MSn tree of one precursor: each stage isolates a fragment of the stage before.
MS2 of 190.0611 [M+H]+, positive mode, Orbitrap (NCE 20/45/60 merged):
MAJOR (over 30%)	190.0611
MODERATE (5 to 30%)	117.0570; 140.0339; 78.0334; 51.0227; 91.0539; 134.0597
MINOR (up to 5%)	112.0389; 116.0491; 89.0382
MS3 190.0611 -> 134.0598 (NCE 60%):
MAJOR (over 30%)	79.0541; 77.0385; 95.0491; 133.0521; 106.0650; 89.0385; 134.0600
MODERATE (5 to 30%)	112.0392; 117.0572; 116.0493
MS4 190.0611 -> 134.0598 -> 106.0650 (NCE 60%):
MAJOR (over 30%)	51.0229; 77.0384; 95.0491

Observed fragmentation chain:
C9H8N3O2+ -(CN2O)-> C8H8NO+ -(CO)-> C7H8N+
Composition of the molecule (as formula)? C9H7N3O2
Translate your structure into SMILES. O=C(O)c1ccc(-n2cccn2)nc1
